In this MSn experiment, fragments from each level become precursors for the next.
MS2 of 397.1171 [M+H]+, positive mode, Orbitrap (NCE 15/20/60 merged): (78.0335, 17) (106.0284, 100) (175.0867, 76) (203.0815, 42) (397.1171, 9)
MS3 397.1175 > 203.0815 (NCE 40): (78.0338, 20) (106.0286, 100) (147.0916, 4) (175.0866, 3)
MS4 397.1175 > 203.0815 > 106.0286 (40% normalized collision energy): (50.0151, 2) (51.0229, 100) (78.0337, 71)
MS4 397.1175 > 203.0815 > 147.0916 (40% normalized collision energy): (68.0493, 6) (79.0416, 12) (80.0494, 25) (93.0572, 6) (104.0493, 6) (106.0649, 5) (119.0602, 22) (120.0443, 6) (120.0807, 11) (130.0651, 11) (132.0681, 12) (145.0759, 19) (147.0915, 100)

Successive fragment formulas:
C19H18ClN6O2+ -(C8H7ClN4)-> C11H11N2O2+ -(C5H7NO)-> C6H4NO+
C19H18ClN6O2+ -(C8H7ClN4)-> C11H11N2O2+ -(C2O2)-> C9H11N2+
1. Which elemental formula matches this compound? C19H17ClN6O2
2. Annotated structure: O=C(Nc1ccn(-c2ncccc2Cl)n1)C1CCCN1C(=O)c1ccncc1
